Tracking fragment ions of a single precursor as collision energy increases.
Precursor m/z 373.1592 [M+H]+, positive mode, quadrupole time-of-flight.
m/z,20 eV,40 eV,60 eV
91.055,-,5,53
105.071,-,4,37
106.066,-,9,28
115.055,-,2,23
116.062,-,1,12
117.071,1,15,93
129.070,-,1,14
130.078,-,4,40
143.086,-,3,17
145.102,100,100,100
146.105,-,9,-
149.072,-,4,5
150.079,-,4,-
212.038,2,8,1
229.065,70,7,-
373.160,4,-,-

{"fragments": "145.102 C11H13+; 143.086 C11H11+; 130.078 C10H10+; 129.070 C10H9+; 117.071 C9H9+; 116.062 C9H8+; 115.055 C9H7+; 106.066 C7H8N+", "formula": "C20H24N2O3S", "smiles": "C(=O)(NC1CC(C)(C)c2ccccc21)c1ccc(C)c(NS(C)(=O)=O)c1"}
